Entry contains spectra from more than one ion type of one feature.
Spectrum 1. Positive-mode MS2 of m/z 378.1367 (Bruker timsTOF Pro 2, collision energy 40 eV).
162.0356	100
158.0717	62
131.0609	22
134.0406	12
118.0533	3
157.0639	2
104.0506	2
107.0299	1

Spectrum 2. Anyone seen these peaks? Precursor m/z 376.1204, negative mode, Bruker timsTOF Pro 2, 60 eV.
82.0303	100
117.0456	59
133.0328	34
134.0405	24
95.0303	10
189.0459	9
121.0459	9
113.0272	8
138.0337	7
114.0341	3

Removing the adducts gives 377.1294 from 378.1367 as [M+H]+, 377.1277 from 376.1204 as [M-H]-.
Formula: C20H16FN5O2
Fragments: from the [M-H]- precursor, 134.0405 C8H5FN-; 133.0328 C8H4FN-; 117.0456 C7H5N2-; 95.0303 C6H4F-; 82.0303 C4H4NO-
Smiles: Cc1onc(-c2ccc(F)cc2)c1C(=O)NCc1cccnc1-n1cccn1
